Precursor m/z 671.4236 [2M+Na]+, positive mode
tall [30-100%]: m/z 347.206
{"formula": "C16H28N4O3", "instrument": "Bruker timsTOF Pro 2", "collision_energy": "60 eV", "ccs": "258.0"}
